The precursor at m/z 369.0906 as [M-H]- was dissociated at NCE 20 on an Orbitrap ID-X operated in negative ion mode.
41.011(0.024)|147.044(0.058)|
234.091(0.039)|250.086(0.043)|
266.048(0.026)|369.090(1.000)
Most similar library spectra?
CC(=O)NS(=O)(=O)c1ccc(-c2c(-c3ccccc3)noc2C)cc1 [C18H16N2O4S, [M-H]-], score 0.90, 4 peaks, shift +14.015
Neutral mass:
370.0987
Which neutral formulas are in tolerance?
C12H12F6N6O (+0.5 ppm), C21H19ClO4 (+1.9 ppm), C19H18N2O4S (-2.3 ppm), C9H20Cl2N10S (+2.3 ppm), C9H19ClF4N6OS (+3.5 ppm); 73 CHNOPSFCl formulas within 5 ppm
Best-fit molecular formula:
C19H18N2O4S
What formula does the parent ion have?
C19H17N2O4S-
Any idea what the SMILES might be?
CCC(=O)NS(=O)(=O)c1ccc(-c2c(-c3ccccc3)noc2C)cc1
Molecule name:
Parecoxib
